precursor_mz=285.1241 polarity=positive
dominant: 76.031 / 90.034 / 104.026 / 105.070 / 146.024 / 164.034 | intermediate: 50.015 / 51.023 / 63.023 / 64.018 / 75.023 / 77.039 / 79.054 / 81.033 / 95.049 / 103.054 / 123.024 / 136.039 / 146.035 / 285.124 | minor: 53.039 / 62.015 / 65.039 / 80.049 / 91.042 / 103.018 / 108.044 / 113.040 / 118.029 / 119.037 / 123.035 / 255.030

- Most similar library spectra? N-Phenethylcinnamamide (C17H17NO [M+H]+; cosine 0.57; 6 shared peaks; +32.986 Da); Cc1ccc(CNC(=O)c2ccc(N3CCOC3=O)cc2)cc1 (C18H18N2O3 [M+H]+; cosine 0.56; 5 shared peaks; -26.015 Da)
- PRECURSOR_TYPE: [M+H]+
- What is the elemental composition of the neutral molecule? C16H16N2O3
- Determine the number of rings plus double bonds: 10
- Which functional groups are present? amide; benzene ring
- Inferred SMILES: O=C(NO)c1cccc(C(=O)NCCc2ccccc2)c1
- MS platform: Orbitrap ID-X, MSn scans merged into one pseudo-MS2
- Energy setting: merged NCE 20/30/40/60
